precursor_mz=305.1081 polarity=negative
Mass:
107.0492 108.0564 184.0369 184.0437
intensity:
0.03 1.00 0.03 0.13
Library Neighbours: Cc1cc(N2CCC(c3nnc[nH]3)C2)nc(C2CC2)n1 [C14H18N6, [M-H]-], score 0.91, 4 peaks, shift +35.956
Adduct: [M-H]-
Formula: C14H18N4O2S
Precursor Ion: C14H17N4O2S-
Fragments: 184.0437 C8H10NO2S-; 108.0564 C5H6N3-
Rdbe: 8
Groups: sulfonamide; benzene ring; pyrrolidine
Smiles: Cc1ccc(S(=O)(=O)N2CCCC2c2ncn[nH]2)c(C)c1
Instrument: Bruker timsTOF Pro 2
Collision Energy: 40 eV
Ccs: 166.6
